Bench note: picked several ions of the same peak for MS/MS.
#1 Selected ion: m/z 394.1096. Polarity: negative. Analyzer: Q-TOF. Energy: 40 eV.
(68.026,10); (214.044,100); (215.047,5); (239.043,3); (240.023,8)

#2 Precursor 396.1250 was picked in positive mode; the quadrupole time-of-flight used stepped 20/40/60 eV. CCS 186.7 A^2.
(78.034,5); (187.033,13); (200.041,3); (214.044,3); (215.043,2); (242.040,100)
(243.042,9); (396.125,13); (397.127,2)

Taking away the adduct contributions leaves 395.1169 from 394.1096 as [M-H]-, 395.1177 from 396.1250 as [M+H]+.
Molecular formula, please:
C18H17N7O2S
Interpreted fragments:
from the [M-H]- precursor, 240.023 C12H6N3OS-, 214.044 C11H8N3S-, 68.026 C2H2N3-
Compound:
1-[2-(thiophen-2-yl)imidazo[1,2-a]pyridin-3-yl]-3-[(3R,4S)-4-(1H-1,2,3-triazol-1-yl)oxolan-3-yl]urea
Proposed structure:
O=C(Nc1c(-c2cccs2)nc2ccccn12)NC1COCC1n1ccnn1
